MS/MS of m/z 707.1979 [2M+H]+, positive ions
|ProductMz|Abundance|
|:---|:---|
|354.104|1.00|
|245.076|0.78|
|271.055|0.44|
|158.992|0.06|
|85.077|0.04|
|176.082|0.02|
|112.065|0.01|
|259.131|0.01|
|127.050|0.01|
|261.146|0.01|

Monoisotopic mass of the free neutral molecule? 353.0958. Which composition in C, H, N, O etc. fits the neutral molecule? C14H16FN5O3S. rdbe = 9. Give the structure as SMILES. O=C(Nc1cn[nH]c1)N1CCN(S(=O)(=O)c2ccc(F)cc2)CC1. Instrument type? Bruker timsTOF Pro 2. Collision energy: 20/40/60 eV combined. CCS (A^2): 257.1.
